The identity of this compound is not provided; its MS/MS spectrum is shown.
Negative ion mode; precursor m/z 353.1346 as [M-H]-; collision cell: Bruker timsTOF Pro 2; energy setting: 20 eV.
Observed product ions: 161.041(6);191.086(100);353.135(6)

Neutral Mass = 354.1413
Precursor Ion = C17H22FN2O3S-
Fragments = 191.086 C7H15N2O2S-; 161.041 C10H6FO-
Formula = C17H23FN2O3S
Rdbe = 7
Groups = amide, sulfonamide, benzene ring, piperidine, aryl fluoride
Smiles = O=C(CC=Cc1ccc(F)cc1)N1CCCCC1CNS(C)(=O)=O
